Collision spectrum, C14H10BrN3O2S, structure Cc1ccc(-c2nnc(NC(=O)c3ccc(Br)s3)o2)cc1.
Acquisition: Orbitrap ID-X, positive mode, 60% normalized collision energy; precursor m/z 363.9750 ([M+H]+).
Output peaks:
large (above 30% of base peak): 188.900 [C5H2BrOS+] | medium (5-30%): 119.049; 91.054 [C7H7+]; 99.997; 95.049; 116.933; 81.987 [C4H2S+]
